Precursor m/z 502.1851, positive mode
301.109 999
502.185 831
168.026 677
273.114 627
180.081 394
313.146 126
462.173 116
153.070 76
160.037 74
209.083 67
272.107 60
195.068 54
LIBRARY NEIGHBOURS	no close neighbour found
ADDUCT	[M+H]+
CANDIDATE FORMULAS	C16H29ClF5N5O5 (+0.2 ppm), C28H22F3N5O (+0.4 ppm), C22H32FN3O5S2 (+2.2 ppm), C19H37Cl2N5O2S2 (+2.5 ppm), C17H32F5N3O4S2 (+4.8 ppm); 160 CHNOPSFCl formulas within 5 ppm
FORMULA	C28H22F3N5O
SMILES	C1CC1n1cc(-c2n[nH]c3cc(-c4cc(C(=O)Nc5cccc(C(F)(F)F)c5)ccc4C)ccc23)cn1
NAME	FGFR1/DDR2 inhibitor 1
INSTRUMENT	Orbitrap ID-X
COLLISION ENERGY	merged NCE 20/45/60
